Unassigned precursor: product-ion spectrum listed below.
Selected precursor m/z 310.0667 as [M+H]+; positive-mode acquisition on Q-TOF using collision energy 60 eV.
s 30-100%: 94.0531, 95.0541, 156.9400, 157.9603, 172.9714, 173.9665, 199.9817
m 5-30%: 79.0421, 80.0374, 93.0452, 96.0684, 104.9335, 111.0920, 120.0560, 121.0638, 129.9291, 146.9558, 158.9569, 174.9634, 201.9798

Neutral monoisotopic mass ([M+H]+): 310.0667 - 1.0073 = 309.0594 Da
Allowing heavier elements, C12H16BrN5 fits at +1.7 ppm (RDBE 7).
So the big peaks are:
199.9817 C6H7BrN3+, loss of C6H10N2
173.9665 C4H5BrN3+, loss of C8H12N2
158.9569 C4H4BrN2+, loss of C8H13N3
156.9400 C4H2BrN2+, loss of C8H15N3
121.0638 C6H7N3+, loss of C6H10BrN2
120.0560 C6H6N3+, loss of C6H11BrN2
94.0531 C5H6N2+, loss of C7H11BrN3
What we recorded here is 5-bromo-N-{2-[2-(propan-2-yl)-1H-imidazol-1-yl]ethyl}pyrimidin-2-amine, with formula C12H16BrN5 and SMILES CC(C)c1nccn1CCNc1ncc(Br)cn1.
